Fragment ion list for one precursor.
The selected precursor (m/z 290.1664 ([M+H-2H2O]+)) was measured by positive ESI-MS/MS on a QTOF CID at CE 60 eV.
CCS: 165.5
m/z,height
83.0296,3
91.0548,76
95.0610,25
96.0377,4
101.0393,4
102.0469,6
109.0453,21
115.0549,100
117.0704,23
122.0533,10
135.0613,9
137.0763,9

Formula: C19H23N3O2
Translate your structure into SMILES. Cc1cc2c(cc1C)C(C(=O)N1CCC(n3cccn3)CC1)CO2
